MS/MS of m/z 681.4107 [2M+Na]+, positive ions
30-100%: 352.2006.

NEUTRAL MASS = 329.2103
FORMULA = C19H27N3O2
INSTRUMENT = Bruker timsTOF Pro 2
COLLISION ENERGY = 40 eV
CCS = 259.5
